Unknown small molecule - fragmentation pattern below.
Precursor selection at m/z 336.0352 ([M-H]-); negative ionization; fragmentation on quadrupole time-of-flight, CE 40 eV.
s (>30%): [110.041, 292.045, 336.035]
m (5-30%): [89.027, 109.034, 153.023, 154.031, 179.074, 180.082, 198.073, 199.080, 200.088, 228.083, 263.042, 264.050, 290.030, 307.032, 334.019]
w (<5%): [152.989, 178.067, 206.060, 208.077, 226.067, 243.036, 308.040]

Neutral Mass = 337.0420
Precursor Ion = C15H11FNO5S-
Fragments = 292.045 C14H11FNO3S-; 290.030 C14H9FNO3S-; 264.050 C13H11FNO2S-; 154.031 C7H5FNO2-; 110.041 C6H5FN-
Neutral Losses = CO2 (carbon dioxide) to 292.045, CH2O2 (formic acid (or H2O + CO)) to 290.030
Formula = C15H12FNO5S
Rdbe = 10
Groups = carboxylic acid, aniline nitrogen, sulfonamide, benzene ring, aryl fluoride
Smiles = O=C(O)c1ccc(NS(=O)(=O)c2ccc3c(c2)COC3)c(F)c1
Name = 4-(1,3-dihydro-2-benzofuran-5-sulfonamido)-3-fluorobenzoic acid
